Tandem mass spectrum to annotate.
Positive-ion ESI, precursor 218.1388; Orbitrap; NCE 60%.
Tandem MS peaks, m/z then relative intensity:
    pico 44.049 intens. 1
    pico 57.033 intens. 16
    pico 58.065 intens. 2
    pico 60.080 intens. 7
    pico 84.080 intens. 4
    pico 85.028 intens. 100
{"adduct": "[M]+", "precursor_ion": "C10H20NO4+", "fragments": "85.028 C4H5O2+, 84.080 C5H10N+, 60.080 C3H10N+, 57.033 C3H5O+", "diagnostic_ions": "85.028 = acylcarnitine marker; 60.080 = protonated trimethylamine; 58.065 = dimethyliminium", "formula": "C10H20NO4+", "class": "Fatty acid esters", "np_class": "Fatty acids; Fatty esters", "groups": "carboxylic acid; ester; quaternary ammonium", "smiles": "C(C(CC(=O)O)OC(=O)CC)[N+](C)(C)C", "name": "Propionyl-L-Carnitine", "main_genus": "Homo"}
